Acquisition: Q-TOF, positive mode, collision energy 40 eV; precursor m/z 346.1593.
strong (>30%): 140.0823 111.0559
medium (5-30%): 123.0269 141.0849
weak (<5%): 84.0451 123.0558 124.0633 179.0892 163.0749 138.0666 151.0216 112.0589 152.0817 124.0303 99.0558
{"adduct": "[M+H]+", "formula": "C18H23N3O2S", "smiles": "Cc1cc(=O)[nH]c(CNC(=O)CSc2ccc(C(C)(C)C)cc2)n1"}
